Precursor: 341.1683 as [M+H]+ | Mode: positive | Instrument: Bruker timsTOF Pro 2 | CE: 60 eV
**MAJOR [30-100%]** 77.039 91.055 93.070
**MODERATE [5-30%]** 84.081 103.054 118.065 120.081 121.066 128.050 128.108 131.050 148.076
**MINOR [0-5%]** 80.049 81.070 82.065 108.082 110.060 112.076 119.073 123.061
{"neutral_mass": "340.1598", "formula": "C17H22F2N2O3", "groups": "alcohol; urea; benzene ring; piperidine; pyrrolidine", "smiles": "O=C(NCCc1ccccc1OC(F)F)N1C2CCC1CC(O)C2"}
